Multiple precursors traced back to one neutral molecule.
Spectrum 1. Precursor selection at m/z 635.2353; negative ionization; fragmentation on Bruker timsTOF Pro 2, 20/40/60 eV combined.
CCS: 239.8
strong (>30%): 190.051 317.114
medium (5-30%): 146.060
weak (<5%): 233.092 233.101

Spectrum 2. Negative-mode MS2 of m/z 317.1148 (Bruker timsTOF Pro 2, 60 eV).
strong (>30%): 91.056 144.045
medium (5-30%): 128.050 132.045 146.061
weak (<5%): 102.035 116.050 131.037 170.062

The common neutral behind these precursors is 318.1213 from 635.2353 as [2M-H]-; 318.1221 from 317.1148 as [M-H]-.
{"formula": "C16H18N2O5", "fragments": "from the [M-H]- precursor, 146.061 C9H8NO-, 144.045 C9H6NO-, 132.045 C8H6NO-, 128.050 C9H6N-, 91.056 C7H7-", "smiles": "O=C(O)CC1CN(C(=O)CN2Cc3ccccc3C2=O)CCO1", "name": "2-{4-[2-(1-oxo-2,3-dihydro-1H-isoindol-2-yl)acetyl]morpholin-2-yl}acetic acid"}
